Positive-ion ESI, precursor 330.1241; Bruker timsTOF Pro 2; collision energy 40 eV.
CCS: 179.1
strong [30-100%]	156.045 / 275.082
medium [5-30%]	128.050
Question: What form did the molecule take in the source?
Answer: [M+H]+
Question: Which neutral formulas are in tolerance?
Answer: C11H17FN7O2P (+0.9 ppm), C20H15N3O2 (+1.2 ppm), C10H21FN3O6P (+4.9 ppm); 57 CHNOPSFCl formulas within 10 ppm
Question: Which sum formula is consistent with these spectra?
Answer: C20H15N3O2
Question: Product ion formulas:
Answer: 275.082 C17H11N2O2+, 156.045 C10H6NO+, 128.050 C9H6N+
Question: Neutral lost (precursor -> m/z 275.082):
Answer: C3H5N
Question: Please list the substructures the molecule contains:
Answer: amide, benzene ring, pyridine, alkyne
Question: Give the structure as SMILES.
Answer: C#CCNC(=O)c1ccccc1NC(=O)c1cccc2cccnc12
